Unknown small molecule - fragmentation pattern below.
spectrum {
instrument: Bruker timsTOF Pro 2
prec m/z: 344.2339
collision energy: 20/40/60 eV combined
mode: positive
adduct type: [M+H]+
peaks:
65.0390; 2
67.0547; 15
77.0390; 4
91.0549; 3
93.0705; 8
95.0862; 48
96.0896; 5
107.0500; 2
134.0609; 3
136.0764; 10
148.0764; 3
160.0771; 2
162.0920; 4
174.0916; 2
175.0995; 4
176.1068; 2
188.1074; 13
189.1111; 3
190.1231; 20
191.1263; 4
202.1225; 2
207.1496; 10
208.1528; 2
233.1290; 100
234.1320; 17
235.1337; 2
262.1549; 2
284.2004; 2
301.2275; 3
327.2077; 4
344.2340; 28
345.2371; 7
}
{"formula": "C20H29N3O2", "smiles": "COc1cccc(N2CCC(CNC(=O)NC(C3CC3)C3CC3)C2)c1"}
